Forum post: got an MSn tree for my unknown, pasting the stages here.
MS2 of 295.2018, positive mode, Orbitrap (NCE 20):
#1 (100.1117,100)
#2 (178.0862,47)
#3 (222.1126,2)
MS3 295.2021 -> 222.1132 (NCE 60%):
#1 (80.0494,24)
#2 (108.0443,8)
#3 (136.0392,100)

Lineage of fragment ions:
C16H27N2O3+ -(C4H11N)-> C12H16NO3+
{"adduct": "[M+H]+", "formula": "C16H26N2O3", "smiles": "CCCOc1cc(N)ccc1C(=O)OCCN(CC)CC", "name": "Propoxycaine"}
